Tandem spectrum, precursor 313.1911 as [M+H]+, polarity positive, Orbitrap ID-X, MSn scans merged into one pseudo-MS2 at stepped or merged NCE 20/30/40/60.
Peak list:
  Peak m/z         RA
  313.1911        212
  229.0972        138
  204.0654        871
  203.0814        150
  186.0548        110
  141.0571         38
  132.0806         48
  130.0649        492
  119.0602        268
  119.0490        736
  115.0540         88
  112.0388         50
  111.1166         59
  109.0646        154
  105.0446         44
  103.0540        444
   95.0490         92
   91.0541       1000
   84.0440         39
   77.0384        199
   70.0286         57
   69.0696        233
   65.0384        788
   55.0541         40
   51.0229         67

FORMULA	C19H24N2O2
SMILES	Cc1ccc(-c2cc(C(=O)N3C(C)CC(C)CC3C)no2)cc1
NAME	2,4,6-trimethyl-1-{[5-(4-methylphenyl)-3-isoxazolyl]carbonyl}piperidine
